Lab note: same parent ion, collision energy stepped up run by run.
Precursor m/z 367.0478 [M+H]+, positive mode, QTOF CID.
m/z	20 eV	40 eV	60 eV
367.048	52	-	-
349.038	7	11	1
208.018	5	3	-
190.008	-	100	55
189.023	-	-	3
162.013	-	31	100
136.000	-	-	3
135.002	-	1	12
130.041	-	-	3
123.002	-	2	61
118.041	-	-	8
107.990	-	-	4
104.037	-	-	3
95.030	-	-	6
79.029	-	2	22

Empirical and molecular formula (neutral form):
C15H9F3N4O2S
What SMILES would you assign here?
O=C(Nc1ccc(OC(F)(F)F)cc1)c1csc(-c2ncccn2)n1
